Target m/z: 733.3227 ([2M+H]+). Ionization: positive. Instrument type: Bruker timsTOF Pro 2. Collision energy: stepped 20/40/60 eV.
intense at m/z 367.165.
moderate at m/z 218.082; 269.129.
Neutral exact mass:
366.1580
Formula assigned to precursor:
C42H45N4O8+
Fragment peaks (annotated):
367.165 C21H23N2O4+; 269.129 C16H17N2O2+; 218.082 C12H12NO3+
Propose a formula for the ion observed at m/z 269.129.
C16H17N2O2+
Formula:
C21H22N2O4
Determine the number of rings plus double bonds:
12
What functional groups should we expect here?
amide; phenol; benzene ring
Annotated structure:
O=C(Nc1cccc(C(=O)N2CCc3ccc(O)cc3C2)c1)C1CCCO1
Annotated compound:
N-[3-(7-hydroxy-1,2,3,4-tetrahydroisoquinoline-2-carbonyl)phenyl]oxolane-2-carboxamide
